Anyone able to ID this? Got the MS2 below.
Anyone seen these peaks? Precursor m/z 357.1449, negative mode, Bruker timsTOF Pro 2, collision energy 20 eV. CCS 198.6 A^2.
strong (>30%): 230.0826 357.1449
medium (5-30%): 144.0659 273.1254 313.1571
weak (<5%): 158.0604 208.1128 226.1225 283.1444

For [M-H]- the neutral molecule weighs 357.1449 + 1.0073 = 358.1522.
Accurate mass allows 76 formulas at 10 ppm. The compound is C19H22N2O5 (-1.9 ppm, 10 rings plus double bonds).
Reading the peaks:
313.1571 C18H21N2O3-, loss of carbon dioxide (CO2)
273.1254 C15H17N2O3-, loss of C4H4O2
158.0604 C10H8NO-, loss of C9H13NO4
144.0659 C6H10NO3-, loss of C13H11NO2
Which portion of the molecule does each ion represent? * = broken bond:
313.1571 *CC1CN(C(=O)CCc2nc(C)c(-c3ccccc3)o2)CCO1
273.1254 *OCCN(*)C(=O)CCc1nc(C)c(-c2ccccc2)o1
158.0604 *c1nc(C)c(-c2ccccc2)o1
144.0659 *N1CCOC(CC(=O)O)C1
What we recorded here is 2-{4-[3-(4-methyl-5-phenyl-1,3-oxazol-2-yl)propanoyl]morpholin-2-yl}acetic acid, with formula C19H22N2O5 and SMILES Cc1nc(CCC(=O)N2CCOC(CC(=O)O)C2)oc1-c1ccccc1.
